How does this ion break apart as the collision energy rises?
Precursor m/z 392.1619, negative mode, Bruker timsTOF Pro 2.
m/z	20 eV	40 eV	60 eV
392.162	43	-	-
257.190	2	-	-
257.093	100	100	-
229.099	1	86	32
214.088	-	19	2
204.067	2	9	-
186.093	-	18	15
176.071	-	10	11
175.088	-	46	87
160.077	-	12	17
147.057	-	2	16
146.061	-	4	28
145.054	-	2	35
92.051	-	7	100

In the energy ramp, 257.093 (C14H13N2O3-) starts as the base peak and 92.051 (C6H6N-) ends as it.
Q: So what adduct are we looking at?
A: [M-H]-
Q: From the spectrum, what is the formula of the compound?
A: C22H23N3O4
Q: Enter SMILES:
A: COc1cccc(N2CC(C(=O)Nc3ccc(C(=O)NC4CC4)cc3)CC2=O)c1
Q: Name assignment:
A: N-[4-(cyclopropylcarbamoyl)phenyl]-1-(3-methoxyphenyl)-5-oxopyrrolidine-3-carboxamide
